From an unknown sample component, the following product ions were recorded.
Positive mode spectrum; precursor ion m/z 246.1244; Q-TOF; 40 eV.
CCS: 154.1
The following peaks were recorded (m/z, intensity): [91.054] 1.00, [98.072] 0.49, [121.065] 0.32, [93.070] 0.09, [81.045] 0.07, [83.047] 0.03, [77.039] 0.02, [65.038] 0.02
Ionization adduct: [M+H]+. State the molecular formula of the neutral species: C13H15N3O2. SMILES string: COc1ccccc1CC(=O)Nc1ccn(C)n1.
